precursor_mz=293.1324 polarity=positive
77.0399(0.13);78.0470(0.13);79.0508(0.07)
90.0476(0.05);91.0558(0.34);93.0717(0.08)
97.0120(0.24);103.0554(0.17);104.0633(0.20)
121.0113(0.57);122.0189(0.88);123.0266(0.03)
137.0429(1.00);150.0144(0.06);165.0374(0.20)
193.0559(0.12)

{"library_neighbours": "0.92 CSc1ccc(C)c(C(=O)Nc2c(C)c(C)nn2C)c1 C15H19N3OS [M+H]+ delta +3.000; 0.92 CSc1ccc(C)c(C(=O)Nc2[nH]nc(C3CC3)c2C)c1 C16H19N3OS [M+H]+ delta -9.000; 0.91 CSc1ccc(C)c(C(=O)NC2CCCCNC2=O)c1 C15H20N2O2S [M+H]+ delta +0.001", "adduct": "[M+H]+", "formula": "C15H20N2O2S", "fragments": "193.0559 C10H11NOS+; 165.0374 C9H9OS+; 137.0429 C8H9S+; 122.0189 C7H6S+; 121.0113 C7H5S+; 103.0554 C8H7+; 91.0558 C7H7+; 77.0399 C6H5+", "smiles": "CCC1C(=O)NCCN1C(=O)c1cc(SC)ccc1C", "instrument": "Bruker timsTOF Pro 2", "collision_energy": "60 eV"}
